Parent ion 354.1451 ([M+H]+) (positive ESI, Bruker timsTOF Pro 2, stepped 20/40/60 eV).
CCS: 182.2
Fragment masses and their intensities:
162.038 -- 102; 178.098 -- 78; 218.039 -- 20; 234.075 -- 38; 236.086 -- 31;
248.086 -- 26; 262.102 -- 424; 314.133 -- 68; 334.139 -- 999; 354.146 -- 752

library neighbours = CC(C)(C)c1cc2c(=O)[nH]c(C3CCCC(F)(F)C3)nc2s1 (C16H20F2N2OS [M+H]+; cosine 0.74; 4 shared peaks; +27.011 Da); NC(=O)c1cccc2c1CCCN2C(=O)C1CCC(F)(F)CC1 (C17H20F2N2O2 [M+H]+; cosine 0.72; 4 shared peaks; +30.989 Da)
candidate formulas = C17H21F2N3OS (+1.4 ppm), C14H20ClN7O2 (+3.2 ppm), C11H20FN5O7 (+8.9 ppm), C14H17F2N7O2 (-9.5 ppm); 67 CHNOPSFCl formulas within 10 ppm
formula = C17H21F2N3OS
precursor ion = C17H22F2N3OS+
fragments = 334.139 C17H21FN3OS+; 314.133 C17H20N3OS+; 262.102 C13H16N3OS+
smiles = CCc1n[nH]c(=O)c(-c2nc(C3CCC(F)(F)CC3)cs2)c1CC
